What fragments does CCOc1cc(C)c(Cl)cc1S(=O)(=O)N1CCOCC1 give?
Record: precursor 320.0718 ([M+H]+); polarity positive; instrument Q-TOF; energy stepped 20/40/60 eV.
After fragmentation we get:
STRONG, 30-100%: 188.9779 [C7H6ClO2S+],160.9832 [C6H6ClOS+]
MEDIUM, 5-30%: 320.0721 [C13H19ClNO4S+],233.0038 [C9H10ClO3S+],126.0136,113.0154 [C6H6Cl+],112.0076,98.9999,97.0109,86.0602 [C4H8NO+],77.0386 [C6H5+]
